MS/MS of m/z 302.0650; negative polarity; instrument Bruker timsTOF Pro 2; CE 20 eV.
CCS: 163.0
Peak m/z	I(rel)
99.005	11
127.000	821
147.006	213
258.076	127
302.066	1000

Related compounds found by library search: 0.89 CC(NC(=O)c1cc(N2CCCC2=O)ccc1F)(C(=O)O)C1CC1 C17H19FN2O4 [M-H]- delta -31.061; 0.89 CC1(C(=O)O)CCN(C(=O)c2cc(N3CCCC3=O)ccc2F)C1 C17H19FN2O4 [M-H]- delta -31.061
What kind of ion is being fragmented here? [M-H]-
Predicted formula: C13H12F3NO4
What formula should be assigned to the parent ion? C13H11F3NO4-
For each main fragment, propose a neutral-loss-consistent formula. 258.076 C12H11F3NO2-; 147.006 C6H2F3O-; 127.000 C6HF2O-
Rings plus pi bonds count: 7
Report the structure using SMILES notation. CC1CN(C(=O)c2cc(F)c(F)c(O)c2F)CC1C(=O)O
